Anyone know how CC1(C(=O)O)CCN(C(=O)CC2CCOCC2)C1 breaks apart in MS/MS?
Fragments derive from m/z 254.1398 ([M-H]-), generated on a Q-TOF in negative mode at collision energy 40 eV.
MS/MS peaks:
112.077 39 C6H10NO-
125.062 3 C7H9O2-
128.073 100 C6H10NO2-
142.088 13 C7H12NO2-
180.138 10
192.141 2 C12H18NO-
210.148 5
